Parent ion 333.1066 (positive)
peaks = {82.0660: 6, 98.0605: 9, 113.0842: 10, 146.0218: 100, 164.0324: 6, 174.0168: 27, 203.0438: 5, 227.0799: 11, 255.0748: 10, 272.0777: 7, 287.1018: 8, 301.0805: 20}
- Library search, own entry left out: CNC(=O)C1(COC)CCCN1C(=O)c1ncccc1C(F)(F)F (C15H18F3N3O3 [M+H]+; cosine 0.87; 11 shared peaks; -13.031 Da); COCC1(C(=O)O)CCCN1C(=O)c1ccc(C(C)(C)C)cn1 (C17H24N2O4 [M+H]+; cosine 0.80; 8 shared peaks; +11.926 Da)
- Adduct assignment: [M+H]+
- Mass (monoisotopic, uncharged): 332.0984
- Determine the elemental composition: C14H15F3N2O4
- Peak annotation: 301.0805 C13H12F3N2O3+, 227.0799 C11H10F3N2+, 174.0168 C7H3F3NO+, 146.0218 C6H3F3N+, 113.0842 C6H11NO+
- What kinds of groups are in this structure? carboxylic acid; amide; methoxy; pyridine; pyrrolidine; trifluoromethyl
- Identify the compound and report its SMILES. OC(=O)C1(COC)CCCN1C(=O)c1ccc(C(F)(F)F)cn1
- Which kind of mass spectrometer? Bruker timsTOF Pro 2
- Energy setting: 40 eV
- Collision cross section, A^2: 166.8
